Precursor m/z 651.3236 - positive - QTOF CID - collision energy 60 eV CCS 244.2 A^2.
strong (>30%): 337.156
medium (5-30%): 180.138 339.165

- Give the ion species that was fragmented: [2M+Na]+
- Anyone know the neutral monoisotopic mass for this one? 314.1664
- Which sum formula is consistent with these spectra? C15H26N2O3S
- Precursor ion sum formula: C30H52N4NaO6S2+
- Double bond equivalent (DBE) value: 4
- Inferred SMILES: O=C(C1CCCC1)N1CCCC(S(=O)(=O)N2CCCC2)C1
- Compound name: 1-cyclopentanecarbonyl-3-(pyrrolidine-1-sulfonyl)piperidine
